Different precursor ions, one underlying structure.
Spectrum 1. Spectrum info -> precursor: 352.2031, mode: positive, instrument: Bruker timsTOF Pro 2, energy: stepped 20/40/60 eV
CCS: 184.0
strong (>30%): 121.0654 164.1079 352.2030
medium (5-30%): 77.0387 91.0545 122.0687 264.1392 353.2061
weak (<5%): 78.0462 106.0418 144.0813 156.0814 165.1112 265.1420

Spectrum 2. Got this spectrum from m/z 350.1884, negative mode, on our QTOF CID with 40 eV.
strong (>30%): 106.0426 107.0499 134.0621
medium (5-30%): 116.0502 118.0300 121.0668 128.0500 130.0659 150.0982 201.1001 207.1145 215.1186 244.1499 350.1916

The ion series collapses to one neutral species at 351.1958 from 352.2031 as [M+H]+; 351.1957 from 350.1884 as [M-H]-.
- Proposed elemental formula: C21H25N3O2
- Determine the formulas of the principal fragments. from the [M+H]+ precursor, 164.1079 C10H14NO+, 144.0813 C10H10N+, 121.0654 C8H9O+, 91.0545 C7H7+, 77.0387 C6H5+
- What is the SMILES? COc1cccc(CN(C)CC(=O)NCCc2c[nH]c3ccccc23)c1
